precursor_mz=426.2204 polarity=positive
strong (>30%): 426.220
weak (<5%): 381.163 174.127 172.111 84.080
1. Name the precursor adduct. [M+H]+
2. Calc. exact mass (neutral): 425.2137
3. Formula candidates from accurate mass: C14H29F2N9O2S (-0.4 ppm), C24H31N3O2S (-1.4 ppm), C15H31F4N3O6 (-4.2 ppm); 49 CHNOPSFCl formulas within 5 ppm
4. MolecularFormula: C24H31N3O2S
5. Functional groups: amide, tertiary amine, benzene ring, piperidine, thiophene
6. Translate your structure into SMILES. CN(C)C(=O)c1cc2c(s1)CCC(C(=O)NC1CCN(Cc3ccccc3)CC1)C2
7. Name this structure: N5-(1-BENZYLPIPERIDIN-4-YL)-N2,N2-DIMETHYL-4,5,6,7-TETRAHYDRO-1-BENZOTHIOPHENE-2,5-DICARBOXAMIDE
8. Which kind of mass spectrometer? Orbitrap ID-X
9. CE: 20% (normalized)
